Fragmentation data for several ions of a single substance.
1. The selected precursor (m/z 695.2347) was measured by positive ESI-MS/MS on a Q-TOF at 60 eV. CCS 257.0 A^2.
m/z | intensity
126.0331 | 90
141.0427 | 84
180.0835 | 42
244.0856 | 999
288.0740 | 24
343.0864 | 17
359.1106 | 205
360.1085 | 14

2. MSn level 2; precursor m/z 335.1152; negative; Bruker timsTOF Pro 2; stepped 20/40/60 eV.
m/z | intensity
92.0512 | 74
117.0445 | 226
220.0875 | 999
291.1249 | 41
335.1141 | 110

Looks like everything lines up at 336.1227 from 695.2347 as [2M+Na]+, 336.1225 from 335.1152 as [M-H]- neutral.
- Which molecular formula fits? C18H16N4O3
- Determine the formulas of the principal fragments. from the [2M+Na]+ precursor, 244.0856 C14H11N3Na+
- Give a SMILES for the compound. c1ccc(-n2nc(C(=O)N(C)CC(=O)O)nc2-c2ccccc2)cc1
